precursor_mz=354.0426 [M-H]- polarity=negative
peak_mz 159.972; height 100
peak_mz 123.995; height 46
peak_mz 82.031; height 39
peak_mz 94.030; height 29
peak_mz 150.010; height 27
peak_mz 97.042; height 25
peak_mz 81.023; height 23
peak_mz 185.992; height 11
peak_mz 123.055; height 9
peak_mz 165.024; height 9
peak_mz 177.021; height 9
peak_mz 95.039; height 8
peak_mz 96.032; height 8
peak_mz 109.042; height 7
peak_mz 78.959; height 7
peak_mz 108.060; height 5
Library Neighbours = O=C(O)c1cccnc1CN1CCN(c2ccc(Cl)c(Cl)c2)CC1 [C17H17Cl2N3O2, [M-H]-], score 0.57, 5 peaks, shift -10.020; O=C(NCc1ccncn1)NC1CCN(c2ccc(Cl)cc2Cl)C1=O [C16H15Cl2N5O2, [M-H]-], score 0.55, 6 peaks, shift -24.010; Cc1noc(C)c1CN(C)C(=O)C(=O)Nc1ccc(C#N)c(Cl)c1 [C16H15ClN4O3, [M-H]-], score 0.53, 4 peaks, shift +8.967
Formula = C15H15Cl2N3O3
Fragments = 159.972 C6H4Cl2N-; 123.995 C6H3ClN-; 82.031 C4H4NO-
Smiles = O=C(O)c1coc(CN2CCN(c3ccc(Cl)cc3Cl)CC2)n1
Instrument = Bruker timsTOF Pro 2
Collision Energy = 60 eV
Ccs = 180.8
